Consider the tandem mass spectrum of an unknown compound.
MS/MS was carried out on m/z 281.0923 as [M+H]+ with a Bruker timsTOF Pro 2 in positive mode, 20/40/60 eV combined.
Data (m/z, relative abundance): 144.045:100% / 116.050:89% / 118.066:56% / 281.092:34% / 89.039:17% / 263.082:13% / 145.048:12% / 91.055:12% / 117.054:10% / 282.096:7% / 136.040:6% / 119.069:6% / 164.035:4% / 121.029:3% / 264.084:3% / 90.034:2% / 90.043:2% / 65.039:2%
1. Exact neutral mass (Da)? 280.0848
2. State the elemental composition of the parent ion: C16H13N2O3+
3. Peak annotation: 263.082 C16H11N2O2+, 144.045 C9H6NO+, 118.066 C8H8N+, 116.050 C8H6N+, 89.039 C7H5+
4. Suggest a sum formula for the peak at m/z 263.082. C16H11N2O2+
5. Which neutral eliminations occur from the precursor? H2O (water) to 263.082
6. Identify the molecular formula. C16H12N2O3
7. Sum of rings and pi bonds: 12
8. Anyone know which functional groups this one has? carboxylic acid; amide; benzene ring; indole
9. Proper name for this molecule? 3-(1H-indole-5-amido)benzoic acid
10. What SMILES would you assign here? O=C(O)c1cccc(NC(=O)c2ccc3[nH]ccc3c2)c1
